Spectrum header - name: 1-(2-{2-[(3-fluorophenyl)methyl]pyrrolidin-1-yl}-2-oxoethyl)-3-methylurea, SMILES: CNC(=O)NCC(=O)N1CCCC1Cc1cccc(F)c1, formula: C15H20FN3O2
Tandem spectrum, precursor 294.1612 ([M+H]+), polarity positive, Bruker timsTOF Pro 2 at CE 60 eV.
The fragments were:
mz = { 163.0923, 163.0896, 148.0691, 147.0605, 146.0526, 135.0616, 133.0472, 115.0574, 115.0542, 109.0458, 70.0658, 65.0372 };
h = { 40, 80, 68, 56, 79, 177, 35, 34, 100, 1000, 93, 75 };
annotation = ["C11H12F+", "", "C10H9F+", "C10H8F+", "C10H7F+", "C9H8F+", "C9H6F+", "", "C9H7+", "C7H6F+", "C4H8N+", "C5H5+"]
Collision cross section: 161.0
